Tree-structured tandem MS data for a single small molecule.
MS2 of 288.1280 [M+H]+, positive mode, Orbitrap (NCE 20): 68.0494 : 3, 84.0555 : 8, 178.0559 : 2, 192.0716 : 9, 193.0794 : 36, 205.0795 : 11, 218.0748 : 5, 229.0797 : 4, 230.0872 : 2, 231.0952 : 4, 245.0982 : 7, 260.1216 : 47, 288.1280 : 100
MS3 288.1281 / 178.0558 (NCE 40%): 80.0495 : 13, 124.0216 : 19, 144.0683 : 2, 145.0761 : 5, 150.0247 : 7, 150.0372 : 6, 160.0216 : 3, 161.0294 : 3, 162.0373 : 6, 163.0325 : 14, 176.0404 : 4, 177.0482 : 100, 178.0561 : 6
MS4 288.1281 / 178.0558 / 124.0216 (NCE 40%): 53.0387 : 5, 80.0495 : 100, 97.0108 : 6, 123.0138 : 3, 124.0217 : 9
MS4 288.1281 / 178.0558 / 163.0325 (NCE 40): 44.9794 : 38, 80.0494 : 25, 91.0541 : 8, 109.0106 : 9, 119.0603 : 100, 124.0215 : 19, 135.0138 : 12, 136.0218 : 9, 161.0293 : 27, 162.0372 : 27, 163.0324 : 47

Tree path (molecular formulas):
C14H18N5S+, minus C5H8N3 gives C9H10N2S+, minus CH3 gives C8H7N2S+
State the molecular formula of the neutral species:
C14H17N5S
Please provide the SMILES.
c12ccc(NCc3cnnn3C)cc1sc(C(C)C)n2
What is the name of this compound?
N-[(1-methyl-1H-1,2,3-triazol-5-yl)methyl]-2-(propan-2-yl)-1,3-benzothiazol-6-amine
